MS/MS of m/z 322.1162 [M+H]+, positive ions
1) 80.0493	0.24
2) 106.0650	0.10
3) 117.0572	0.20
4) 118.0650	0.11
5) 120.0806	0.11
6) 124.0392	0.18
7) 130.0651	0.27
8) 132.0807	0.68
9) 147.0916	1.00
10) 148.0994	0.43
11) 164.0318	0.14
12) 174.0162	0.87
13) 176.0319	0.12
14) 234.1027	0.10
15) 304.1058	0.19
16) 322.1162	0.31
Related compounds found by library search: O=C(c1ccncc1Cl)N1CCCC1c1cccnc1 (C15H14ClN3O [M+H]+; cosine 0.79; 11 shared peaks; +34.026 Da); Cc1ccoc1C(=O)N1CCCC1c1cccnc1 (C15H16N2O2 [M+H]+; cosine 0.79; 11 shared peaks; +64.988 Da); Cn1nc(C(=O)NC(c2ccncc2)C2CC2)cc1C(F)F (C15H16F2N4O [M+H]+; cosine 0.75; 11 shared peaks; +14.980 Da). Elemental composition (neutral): C16H14F3N3O. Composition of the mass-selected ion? C16H15F3N3O+. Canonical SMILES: n1cc(C(=O)N2CCCC2c2cccnc2)ccc1C(F)(F)F. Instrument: Orbitrap ID-X. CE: 45% (normalized).
